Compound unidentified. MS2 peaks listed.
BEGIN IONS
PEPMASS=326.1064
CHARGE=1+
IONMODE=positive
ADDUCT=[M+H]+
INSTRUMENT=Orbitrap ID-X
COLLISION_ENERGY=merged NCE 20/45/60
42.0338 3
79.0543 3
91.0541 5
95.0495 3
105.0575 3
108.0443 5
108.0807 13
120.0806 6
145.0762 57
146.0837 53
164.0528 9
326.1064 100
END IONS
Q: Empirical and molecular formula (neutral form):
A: C16H15N5OS
Q: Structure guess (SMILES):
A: Cc1occc1-c1nnc2sc(-c3cccc(N(C)C)c3)nn12
Q: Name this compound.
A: N,N-dimethyl-3-[3-(2-methylfuran-3-yl)-[1,2,4]triazolo[3,4-b][1,3,4]thiadiazol-6-yl]aniline
